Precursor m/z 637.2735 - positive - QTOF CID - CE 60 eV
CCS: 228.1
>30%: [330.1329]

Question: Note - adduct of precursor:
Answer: [2M+Na]+
Question: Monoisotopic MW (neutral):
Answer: 307.1420
Question: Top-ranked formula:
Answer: C16H21NO5
